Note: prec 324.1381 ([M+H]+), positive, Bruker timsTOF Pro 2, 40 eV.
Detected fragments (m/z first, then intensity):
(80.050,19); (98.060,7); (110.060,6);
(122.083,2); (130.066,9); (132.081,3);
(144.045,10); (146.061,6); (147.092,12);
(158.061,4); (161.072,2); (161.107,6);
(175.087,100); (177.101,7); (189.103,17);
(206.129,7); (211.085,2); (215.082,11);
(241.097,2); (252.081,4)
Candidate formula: C15H21N3O3S. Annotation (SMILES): CN1C(=O)CC(CNS(=O)(=O)CC2CC2)C1c1ccncc1. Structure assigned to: 1-cyclopropyl-N-{[(2R,3S)-1-methyl-5-oxo-2-(pyridin-4-yl)pyrrolidin-3-yl]methyl}methanesulfonamide.
